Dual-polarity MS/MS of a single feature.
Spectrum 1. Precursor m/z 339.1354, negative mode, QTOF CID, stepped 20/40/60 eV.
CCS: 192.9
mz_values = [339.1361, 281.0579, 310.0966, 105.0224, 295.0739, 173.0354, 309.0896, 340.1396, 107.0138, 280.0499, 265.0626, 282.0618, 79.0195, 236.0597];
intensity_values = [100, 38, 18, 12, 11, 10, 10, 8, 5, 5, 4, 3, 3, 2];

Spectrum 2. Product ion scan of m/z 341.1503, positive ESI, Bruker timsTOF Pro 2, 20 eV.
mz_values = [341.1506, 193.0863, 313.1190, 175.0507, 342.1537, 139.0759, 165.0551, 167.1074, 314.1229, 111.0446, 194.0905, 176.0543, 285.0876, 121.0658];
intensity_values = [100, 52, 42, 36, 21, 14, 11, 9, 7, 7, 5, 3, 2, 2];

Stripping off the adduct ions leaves 340.1427 from 339.1354 as [M-H]-, 340.1430 from 341.1503 as [M+H]+.
formula	C19H20N2O4
fragments	from the [M-H]- precursor, 310.0966 C17H14N2O4-, 309.0896 C17H13N2O4-, 295.0739 C16H11N2O4-, 281.0579 C15H9N2O4-, 173.0354 C9H5N2O2-
smiles	CCOc1ccc(C(=O)Nc2ccc3c(c2)C(=O)NC3)cc1OCC
